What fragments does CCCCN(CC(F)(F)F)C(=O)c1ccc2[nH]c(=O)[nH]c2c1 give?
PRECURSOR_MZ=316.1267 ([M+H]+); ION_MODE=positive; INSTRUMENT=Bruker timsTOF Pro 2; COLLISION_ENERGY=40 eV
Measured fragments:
+++ (30-100%) | 161.035 [C8H5N2O2+] / 135.055 [C7H7N2O+] / 133.040 [C7H5N2O+] / 260.065 [C10H9F3N3O2+]
++ (5-30%) | 316.127 [C14H17F3N3O2+] / 106.010 [C3H2F2NO+] / 107.061 [C6H7N2+] / 105.045 / 126.016 [C3H3F3NO+] / 92.050 [C6H6N+]
+ (0-5%) | 232.069 [C9H9F3N3O+] / 190.061 [C9H8N3O2+] / 242.054 [C10H7F3N3O+] / 240.059 [C10H8F2N3O2+] / 159.043 / 148.063
